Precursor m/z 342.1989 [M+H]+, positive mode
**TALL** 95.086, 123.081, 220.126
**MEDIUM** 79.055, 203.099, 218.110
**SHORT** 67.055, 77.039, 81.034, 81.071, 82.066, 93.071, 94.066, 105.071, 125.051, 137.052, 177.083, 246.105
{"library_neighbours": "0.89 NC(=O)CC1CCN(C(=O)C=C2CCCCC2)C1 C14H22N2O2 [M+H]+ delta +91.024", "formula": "C20H24FN3O", "fragments": "220.126 C12H15FN3+; 123.081 C8H11O+; 95.086 C7H11+", "groups": "amide, benzene ring, piperidine, imidazole, aryl fluoride", "smiles": "O=C(C1C2CCCCC21)N1CCC(c2nc3c(F)cccc3[nH]2)CC1", "instrument": "Bruker timsTOF Pro 2", "collision_energy": "40 eV", "ccs": "181.8"}
